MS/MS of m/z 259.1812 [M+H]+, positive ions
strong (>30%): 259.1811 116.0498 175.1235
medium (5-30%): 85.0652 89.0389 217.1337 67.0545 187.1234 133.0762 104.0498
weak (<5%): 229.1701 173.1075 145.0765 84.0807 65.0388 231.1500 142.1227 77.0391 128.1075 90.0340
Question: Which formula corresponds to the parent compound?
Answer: C16H22N2O
Question: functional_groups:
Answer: tertiary amine, nitrile, benzene ring
Question: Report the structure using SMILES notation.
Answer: CC(C)N(Cc1ccc(C#N)cc1)C1CCOCC1
Question: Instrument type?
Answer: Bruker timsTOF Pro 2
Question: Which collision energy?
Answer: stepped 20/40/60 eV
Question: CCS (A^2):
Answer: 165.9
